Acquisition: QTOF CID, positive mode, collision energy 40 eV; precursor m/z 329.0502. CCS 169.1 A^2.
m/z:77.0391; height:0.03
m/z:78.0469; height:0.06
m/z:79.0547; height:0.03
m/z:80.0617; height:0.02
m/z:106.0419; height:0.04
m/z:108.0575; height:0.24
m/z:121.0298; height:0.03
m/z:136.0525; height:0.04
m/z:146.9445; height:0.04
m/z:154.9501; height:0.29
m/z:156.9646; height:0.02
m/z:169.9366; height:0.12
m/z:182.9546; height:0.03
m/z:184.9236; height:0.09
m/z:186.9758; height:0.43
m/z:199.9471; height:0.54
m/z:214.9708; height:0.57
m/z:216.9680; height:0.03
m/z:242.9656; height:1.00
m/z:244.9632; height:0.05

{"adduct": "[M+H]+", "formula": "C13H17BrN2O3", "fragments": "242.9656 C9H8BrO3+; 214.9708 C8H8BrO2+; 199.9471 C7H5BrO2+", "diagnostic_ions": "77.0391 = phenyl", "groups": "amide; methoxy; secondary amine; benzene ring; piperazine; aryl bromide", "smiles": "COc1cc(C(=O)N2CCNCC2)cc(OC)c1Br"}
